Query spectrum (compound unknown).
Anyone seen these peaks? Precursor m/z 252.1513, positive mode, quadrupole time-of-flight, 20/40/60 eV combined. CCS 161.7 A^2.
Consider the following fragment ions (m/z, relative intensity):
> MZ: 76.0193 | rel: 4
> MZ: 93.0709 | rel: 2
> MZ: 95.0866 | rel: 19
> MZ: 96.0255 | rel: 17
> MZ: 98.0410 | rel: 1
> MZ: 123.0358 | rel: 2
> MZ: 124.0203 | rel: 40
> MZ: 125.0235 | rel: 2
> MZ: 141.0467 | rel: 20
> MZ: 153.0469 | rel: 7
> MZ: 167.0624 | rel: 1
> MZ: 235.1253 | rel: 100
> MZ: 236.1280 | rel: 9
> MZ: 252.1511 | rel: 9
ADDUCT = [M+H]+
PRECURSOR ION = C13H19FN3O+
FRAGMENTS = 235.1253 C13H16FN2O+, 141.0467 C6H6FN2O+, 124.0203 C6H3FNO+, 96.0255 C5H3FN+, 95.0866 C7H11+
NEUTRAL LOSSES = H3N (ammonia) to 235.1253
FORMULA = C13H18FN3O
SMILES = NCC(NC(=O)c1ccncc1F)C1CCCC1
NAME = N-(2-amino-1-cyclopentylethyl)-3-fluoropyridine-4-carboxamide
